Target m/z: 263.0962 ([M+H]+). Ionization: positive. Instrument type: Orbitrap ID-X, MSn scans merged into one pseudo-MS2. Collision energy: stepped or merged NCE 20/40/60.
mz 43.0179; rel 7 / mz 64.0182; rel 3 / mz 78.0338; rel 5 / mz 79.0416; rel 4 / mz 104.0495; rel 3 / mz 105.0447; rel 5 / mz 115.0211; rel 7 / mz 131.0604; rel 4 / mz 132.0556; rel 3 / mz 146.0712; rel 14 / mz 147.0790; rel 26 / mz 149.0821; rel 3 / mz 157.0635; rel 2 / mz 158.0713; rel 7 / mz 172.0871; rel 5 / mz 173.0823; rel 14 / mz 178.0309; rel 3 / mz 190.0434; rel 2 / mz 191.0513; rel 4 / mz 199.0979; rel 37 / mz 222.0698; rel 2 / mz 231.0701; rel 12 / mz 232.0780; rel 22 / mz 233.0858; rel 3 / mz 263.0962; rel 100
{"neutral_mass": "262.0888", "candidate_formulas": "C12H14N4OS (+0.3 ppm), C7H17F2N2O4P (-1.8 ppm), C10H16FN2O3P (+2.5 ppm), C9H15FN4O2S (-4.0 ppm); 11 CHNOPSFCl formulas within 5 ppm", "formula": "C12H14N4OS", "groups": "alcohol; thioether; pyrimidine", "smiles": "CC1=C(CCO)SC2=Nc3nc(C)ncc3CN21", "name": "Thiochrome"}
